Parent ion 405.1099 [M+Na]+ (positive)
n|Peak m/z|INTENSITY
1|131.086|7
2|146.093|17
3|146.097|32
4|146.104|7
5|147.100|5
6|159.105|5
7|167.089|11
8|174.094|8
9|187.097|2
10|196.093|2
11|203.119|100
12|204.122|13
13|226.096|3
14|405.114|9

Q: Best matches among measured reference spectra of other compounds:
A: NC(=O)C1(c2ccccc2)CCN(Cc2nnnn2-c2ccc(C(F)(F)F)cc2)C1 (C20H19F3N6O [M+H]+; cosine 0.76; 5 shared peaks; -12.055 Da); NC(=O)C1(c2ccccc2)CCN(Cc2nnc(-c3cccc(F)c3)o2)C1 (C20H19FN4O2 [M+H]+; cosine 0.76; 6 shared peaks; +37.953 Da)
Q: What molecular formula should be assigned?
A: C20H19ClN4O2
Q: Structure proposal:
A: NC(=O)C1(c2ccccc2)CCN(Cc2nc(-c3cccc(Cl)c3)no2)C1
Q: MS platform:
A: Bruker timsTOF Pro 2
Q: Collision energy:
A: 40 eV
Q: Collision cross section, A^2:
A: 264.6
